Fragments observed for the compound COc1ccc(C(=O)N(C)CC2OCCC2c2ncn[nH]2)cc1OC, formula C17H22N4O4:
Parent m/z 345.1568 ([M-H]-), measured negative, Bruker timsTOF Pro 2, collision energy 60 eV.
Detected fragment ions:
intense | 107.0141 / 120.0560 [C6H6N3-] / 122.0371 [C5H4N3O-]
moderate | 107.0490 [C7H7O-] / 108.0565 [C5H6N3-] / 119.0354 / 135.0672 [C6H7N4-] / 137.0603 [C8H9O2-] / 150.0314 / 162.0190 / 163.0271 / 164.0346 / 175.0264 / 178.0500 [C9H8NO3-] / 189.0427 / 190.0507 [C10H8NO3-]
